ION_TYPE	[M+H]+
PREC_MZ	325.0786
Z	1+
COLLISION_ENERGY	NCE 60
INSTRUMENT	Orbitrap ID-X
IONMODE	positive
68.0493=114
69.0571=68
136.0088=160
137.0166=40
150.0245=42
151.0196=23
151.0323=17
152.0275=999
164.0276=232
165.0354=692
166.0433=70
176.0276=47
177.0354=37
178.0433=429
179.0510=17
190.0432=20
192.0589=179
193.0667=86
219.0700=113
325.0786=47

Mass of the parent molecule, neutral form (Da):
324.0715
Loss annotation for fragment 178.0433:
C5H9NO2S
Formula:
C13H16N4O2S2
Q: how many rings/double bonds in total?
8
Which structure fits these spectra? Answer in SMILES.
c12ncnc(N3CCN(S(=O)(=O)C4CC4)CC3)c1ccs2
